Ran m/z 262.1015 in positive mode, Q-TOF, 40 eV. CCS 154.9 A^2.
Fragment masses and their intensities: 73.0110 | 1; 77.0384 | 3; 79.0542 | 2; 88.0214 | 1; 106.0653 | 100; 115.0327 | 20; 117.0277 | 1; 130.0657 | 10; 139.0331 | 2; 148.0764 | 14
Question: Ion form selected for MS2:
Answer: [M+H]+
Question: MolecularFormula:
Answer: C13H15N3OS
Question: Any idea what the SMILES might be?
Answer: CC(=O)Nc1ccccc1CNc1ncc(C)s1
